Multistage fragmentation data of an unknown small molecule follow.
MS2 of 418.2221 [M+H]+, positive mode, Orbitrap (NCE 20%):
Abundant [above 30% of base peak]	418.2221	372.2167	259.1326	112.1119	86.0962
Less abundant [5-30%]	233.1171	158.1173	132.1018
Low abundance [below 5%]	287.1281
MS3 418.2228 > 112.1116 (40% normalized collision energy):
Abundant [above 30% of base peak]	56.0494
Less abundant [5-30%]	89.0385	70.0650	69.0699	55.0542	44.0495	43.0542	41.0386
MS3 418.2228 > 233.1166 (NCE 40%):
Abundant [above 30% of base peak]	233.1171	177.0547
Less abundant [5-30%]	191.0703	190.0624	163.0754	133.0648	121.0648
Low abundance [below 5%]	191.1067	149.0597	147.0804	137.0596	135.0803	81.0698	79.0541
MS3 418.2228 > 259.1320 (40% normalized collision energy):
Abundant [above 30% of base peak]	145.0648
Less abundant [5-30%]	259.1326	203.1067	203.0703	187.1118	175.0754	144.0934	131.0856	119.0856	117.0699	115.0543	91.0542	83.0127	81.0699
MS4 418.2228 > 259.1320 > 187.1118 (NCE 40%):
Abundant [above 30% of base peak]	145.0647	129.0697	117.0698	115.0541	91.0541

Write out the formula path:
C23H32NO6+ -(C16H18O6)-> C7H14N+
C23H32NO6+ -(C9H15NO3)-> C14H17O3+
C23H32NO6+ -(C7H13NO3)-> C16H19O3+ -(C3H4O2)-> C13H15O+
What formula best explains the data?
C23H31NO6
Can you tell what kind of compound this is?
Organic acids and derivatives / Carboxylic acids and derivatives
Report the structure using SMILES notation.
CCCCc1cc(=O)oc2c(C)c(OC(C)C(=O)NC(CC(C)C)C(=O)O)ccc12
Compound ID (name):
EiM07-16987
